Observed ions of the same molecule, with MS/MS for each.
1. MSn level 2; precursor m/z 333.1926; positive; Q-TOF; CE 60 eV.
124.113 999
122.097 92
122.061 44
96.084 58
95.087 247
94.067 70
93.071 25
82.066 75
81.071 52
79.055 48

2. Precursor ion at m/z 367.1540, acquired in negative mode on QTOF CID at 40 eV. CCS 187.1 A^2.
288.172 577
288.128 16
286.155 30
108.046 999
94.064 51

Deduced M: 332.1853 from 333.1926 as [M+H]+; 332.1846 from 367.1540 as [M+Cl]-.
So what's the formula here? C17H24N4O3. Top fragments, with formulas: from the [M+H]+ precursor, 124.113 C8H14N+; 122.097 C8H12N+; 95.087 C7H11+; 94.067 C6H8N+; 82.066 C5H8N+. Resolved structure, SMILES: O=C(NCc1cn(C2CC2)c(=O)[nH]c1=O)C12CCCCC1NCC2.
